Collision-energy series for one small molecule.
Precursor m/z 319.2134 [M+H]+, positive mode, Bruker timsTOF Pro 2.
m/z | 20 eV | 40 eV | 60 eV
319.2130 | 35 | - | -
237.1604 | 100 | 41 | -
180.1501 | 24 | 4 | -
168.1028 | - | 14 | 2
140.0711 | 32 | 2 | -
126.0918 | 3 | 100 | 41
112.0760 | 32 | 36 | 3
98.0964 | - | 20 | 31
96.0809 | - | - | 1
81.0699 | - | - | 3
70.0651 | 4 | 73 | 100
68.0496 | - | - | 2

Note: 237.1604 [C13H21N2O2+] is the top peak at low CE, replaced by 70.0651 [C4H8N+] once the energy is high.
For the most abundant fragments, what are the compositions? 237.1604 C13H21N2O2+, 180.1501 C10H18N3+, 168.1028 C9H14NO2+, 140.0711 C7H10NO2+, 126.0918 C7H12NO+, 112.0760 C6H10NO+, 98.0964 C6H12N+, 70.0651 C4H8N+. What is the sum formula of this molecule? C17H26N4O2. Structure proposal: CC(=O)N1CCCC1C(=O)N1CCCCC1Cn1cc(C)cn1.
